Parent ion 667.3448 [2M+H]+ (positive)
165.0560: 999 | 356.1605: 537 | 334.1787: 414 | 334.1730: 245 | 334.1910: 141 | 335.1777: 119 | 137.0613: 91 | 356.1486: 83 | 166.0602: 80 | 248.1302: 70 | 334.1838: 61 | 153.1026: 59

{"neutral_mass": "333.1689", "formula": "C17H23N3O4", "groups": "amide, methoxy, urea, benzene ring, piperidine", "smiles": "COc1cc(OC)cc(C(=O)N2CCCC(N3CCNC3=O)C2)c1", "instrument": "Bruker timsTOF Pro 2", "collision_energy": "60 eV", "ccs": "260.9"}
